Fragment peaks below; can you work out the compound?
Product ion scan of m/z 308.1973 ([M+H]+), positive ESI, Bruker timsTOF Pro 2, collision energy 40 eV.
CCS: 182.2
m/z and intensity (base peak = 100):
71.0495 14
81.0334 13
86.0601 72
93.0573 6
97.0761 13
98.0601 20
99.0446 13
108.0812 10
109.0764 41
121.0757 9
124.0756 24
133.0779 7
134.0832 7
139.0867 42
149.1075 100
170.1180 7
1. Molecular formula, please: C16H25N3O3
2. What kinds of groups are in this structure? amide; morpholine; pyrazole
3. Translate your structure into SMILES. CCOC1CC(C(=O)N2CCOCC2c2c(C)n[nH]c2C)C1
